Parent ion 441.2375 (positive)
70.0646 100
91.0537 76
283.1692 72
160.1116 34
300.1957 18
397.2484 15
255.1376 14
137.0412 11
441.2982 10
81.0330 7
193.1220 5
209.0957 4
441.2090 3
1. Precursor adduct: [M+H]+
2. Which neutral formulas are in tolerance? C21H36F3O4P (-0.2 ppm), C25H32N2O5 (-2.0 ppm), C28H34ClFO (+4.5 ppm); 56 CHNOPSFCl formulas within 5 ppm
3. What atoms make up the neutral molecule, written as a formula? C25H32N2O5
4. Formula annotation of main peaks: 397.2484 C24H33N2O3+; 193.1220 C12H17O2+; 160.1116 C11H14N+; 91.0537 C7H7+; 81.0330 C5H5O+; 70.0646 C4H8N+
5. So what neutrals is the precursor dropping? CO2 (carbon dioxide) to 397.2484
6. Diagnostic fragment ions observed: 91.0537 = benzyl/tropylium, 70.0646 = pyrrolinium (proline/pyrrolidine immonium)
7. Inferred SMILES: CCOc1ccc(CCNC(=O)C2CCCN2C(=O)OCc2ccccc2)cc1OCC
8. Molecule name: BENZYL 2-{[2-(3,4-DIETHOXYPHENYL)ETHYL]CARBAMOYL}PYRROLIDINE-1-CARBOXYLATE
9. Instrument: Orbitrap ID-X
10. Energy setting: 30% (normalized)
